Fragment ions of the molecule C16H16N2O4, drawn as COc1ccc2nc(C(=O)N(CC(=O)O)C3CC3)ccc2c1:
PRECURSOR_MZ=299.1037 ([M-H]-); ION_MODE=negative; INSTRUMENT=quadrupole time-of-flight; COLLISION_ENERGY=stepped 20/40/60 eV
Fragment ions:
S [over 30%] | 183.056 [C11H7N2O-]
M [5 to 30%] | 157.053 [C10H7NO-], 170.061 [C11H8NO-], 212.095, 172.077, 197.072 [C12H9N2O-], 182.049 [C11H6N2O-], 227.119 [C14H15N2O-], 299.103 [C16H15N2O4-]
W [up to 5%] | 211.088 [C13H11N2O-], 240.089 [C14H12N2O2-]
CCS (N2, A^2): 187.3
